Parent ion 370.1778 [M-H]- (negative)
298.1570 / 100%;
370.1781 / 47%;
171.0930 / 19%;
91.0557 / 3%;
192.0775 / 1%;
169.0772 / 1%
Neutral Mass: 371.1845
Formula: C20H25N3O4
Fragments: 298.1570 C17H20N3O2-; 171.0930 C11H11N2-; 91.0557 C7H7-
Smiles: Cc1c(C(=O)N(CCC(=O)O)C2CCOCC2)cnn1Cc1ccccc1
Instrument: Bruker timsTOF Pro 2
Collision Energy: stepped 20/40/60 eV
Ccs: 192.8
